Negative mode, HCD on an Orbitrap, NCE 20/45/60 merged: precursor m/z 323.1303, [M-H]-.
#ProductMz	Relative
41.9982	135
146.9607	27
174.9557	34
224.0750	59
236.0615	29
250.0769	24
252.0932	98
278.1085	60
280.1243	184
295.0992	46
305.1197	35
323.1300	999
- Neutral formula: C18H17FN4O
- What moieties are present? amide; secondary amine; benzene ring; pyrrolidine; imidazole; aryl fluoride
- Structure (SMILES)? NC(=O)c1cccc2[nH]c(-c3ccc(C4CCCN4)cc3F)nc12
